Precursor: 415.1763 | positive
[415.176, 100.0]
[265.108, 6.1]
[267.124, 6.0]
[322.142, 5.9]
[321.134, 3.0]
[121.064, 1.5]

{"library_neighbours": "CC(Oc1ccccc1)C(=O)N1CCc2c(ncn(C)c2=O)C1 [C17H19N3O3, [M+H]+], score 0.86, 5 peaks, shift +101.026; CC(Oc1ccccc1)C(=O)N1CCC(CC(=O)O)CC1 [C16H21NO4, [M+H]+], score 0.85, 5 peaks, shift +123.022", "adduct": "[M+H]+", "candidate_formulas": "C13H28Cl2F4N6 (+0.4 ppm), C24H22N4O3 (-0.4 ppm), C14H31N4O6PS (-2.8 ppm), C21H29ClF2N2S (-4.3 ppm); 74 CHNOPSFCl formulas within 5 ppm", "formula": "C24H22N4O3", "smiles": "CC(Oc1ccccc1)C(=O)N1CCc2c(nc3cc(-c4ccccc4)[nH]n3c2=O)C1", "instrument": "Orbitrap ID-X", "collision_energy": "NCE 20%"}
